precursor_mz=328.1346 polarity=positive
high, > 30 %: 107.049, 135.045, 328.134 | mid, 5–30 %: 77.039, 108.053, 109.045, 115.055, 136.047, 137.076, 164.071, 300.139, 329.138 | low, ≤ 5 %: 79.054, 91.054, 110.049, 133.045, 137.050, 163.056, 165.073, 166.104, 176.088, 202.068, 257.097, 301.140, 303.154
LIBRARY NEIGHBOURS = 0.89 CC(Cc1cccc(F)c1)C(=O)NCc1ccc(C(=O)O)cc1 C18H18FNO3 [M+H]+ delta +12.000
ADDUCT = [M+H]+
CANDIDATE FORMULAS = C11H20ClF2N5O2 (-0.1 ppm), C19H18FNO3 (+0.8 ppm), C11H19F6NO3 (+1.3 ppm), C15H17N7S (+2.2 ppm), C17H15F2N5 (-6.8 ppm); 47 CHNOPSFCl formulas within 10 ppm
FORMULA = C19H18FNO3
FRAGMENTS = 135.045 C8H7O2+; 109.045 C7H6F+; 107.049 C7H7O+
SMILES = CN(Cc1ccc(C(=O)O)cc1)C(=O)C1(c2ccccc2F)CC1
NAME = 4-({1-[1-(2-fluorophenyl)cyclopropyl]-N-methylformamido}methyl)benzoic acid
INSTRUMENT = Bruker timsTOF Pro 2
COLLISION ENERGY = 20/40/60 eV combined
CCS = 175.1
